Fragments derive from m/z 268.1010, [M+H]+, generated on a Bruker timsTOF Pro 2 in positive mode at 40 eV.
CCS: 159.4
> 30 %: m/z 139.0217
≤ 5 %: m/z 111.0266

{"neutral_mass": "267.0929", "candidate_formulas": "C8H12F3N5O2 (-2.2 ppm), C13H17NO3S (+3.0 ppm), C11H14FN5S (-6.3 ppm), C12H20Cl2FN (-7.3 ppm), C10H21NO3S2 (-9.6 ppm); 17 CHNOPSFCl formulas within 10 ppm", "formula": "C13H17NO3S", "fragments": "139.0217 C7H7OS+", "smiles": "Cc1cc(C(=O)N2CCCCC2C(=O)O)sc1C", "name": "1-(4,5-dimethylthiophene-2-carbonyl)piperidine-2-carboxylic acid"}
